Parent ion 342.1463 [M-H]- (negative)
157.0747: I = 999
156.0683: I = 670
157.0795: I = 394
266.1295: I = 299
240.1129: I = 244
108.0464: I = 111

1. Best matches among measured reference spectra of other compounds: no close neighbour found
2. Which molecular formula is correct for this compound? C18H21N3O4
3. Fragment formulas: 266.1295 C16H16N3O-, 157.0747 C7H11NO3-, 156.0683 C7H10NO3-
4. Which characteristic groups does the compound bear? carboxylic acid; amide; methoxy; benzene ring; pyrrolidine
5. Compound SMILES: COCC1(C(=O)O)CCN(C(=O)c2ccc3nc(C)c(C)nc3c2)C1
6. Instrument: Bruker timsTOF Pro 2
7. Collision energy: 60 eV
8. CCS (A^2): 192.4
